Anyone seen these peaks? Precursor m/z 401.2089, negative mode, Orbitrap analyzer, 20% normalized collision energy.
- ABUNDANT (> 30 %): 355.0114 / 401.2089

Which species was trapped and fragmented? [M+Cl]-
Molecular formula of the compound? C21H34O5
